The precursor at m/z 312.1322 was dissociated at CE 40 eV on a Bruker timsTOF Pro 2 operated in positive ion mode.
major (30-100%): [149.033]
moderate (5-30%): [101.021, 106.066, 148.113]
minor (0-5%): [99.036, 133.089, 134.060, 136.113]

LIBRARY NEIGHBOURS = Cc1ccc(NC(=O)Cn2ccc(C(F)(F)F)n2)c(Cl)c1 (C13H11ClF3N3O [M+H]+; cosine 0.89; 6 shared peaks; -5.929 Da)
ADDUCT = [M+H]+
NEUTRAL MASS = 311.1245
CANDIDATE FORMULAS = C15H16F3N3O (+1.2 ppm), C14H27Cl2NS (+2.6 ppm), C12H18ClN7O (-3.9 ppm), C9H21N5O5S (-4.6 ppm), C12H20F3N3OS (-9.6 ppm); 36 CHNOPSFCl formulas within 10 ppm
FORMULA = C15H16F3N3O
PRECURSOR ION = C15H17F3N3O+
SMILES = CC(C)c1cccc(NC(=O)Cn2ccc(C(F)(F)F)n2)c1
